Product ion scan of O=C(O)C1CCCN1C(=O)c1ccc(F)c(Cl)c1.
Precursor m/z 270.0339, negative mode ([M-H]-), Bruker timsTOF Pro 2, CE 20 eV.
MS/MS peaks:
INTENSE (above 30% of base peak): 190.0669 [C11H9FNO-] 226.0434 [C11H10ClFNO-] 270.0339 [C12H10ClFNO3-] | MODERATE (5-30%): 128.9915 [C6H3ClF-] 224.0286 [C11H8ClFNO-] | FAINT (below 5%): 170.0618 198.0130 [C9H6ClFNO-]
